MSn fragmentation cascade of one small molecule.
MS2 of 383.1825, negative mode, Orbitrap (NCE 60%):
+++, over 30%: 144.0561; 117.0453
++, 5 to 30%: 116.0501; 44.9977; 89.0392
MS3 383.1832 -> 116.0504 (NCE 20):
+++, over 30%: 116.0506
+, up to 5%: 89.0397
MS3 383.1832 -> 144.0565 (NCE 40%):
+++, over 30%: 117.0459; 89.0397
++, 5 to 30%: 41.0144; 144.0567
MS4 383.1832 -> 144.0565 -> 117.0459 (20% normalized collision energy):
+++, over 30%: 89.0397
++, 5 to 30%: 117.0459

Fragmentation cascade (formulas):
C19H23N6O3- -(C11H17N3O3)-> C8H6N3- -(CHN)-> C7H5N2-
1. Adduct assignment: [M+HCOO]-
2. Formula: C18H22N6O
3. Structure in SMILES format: CC(C)c1cc(C(=O)NCCn2cc(-c3ccccc3)nn2)n(C)n1
